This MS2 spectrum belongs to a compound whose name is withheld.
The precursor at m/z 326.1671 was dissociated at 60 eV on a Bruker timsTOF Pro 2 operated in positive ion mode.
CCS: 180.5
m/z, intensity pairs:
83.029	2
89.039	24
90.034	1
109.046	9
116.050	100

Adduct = [M+H]+
Neutral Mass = 325.1590
Formula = C19H20FN3O
Groups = amide; tertiary amine; nitrile; benzene ring; aryl fluoride
Smiles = CCN(CC(=O)NCc1ccc(F)cc1)Cc1cccc(C#N)c1
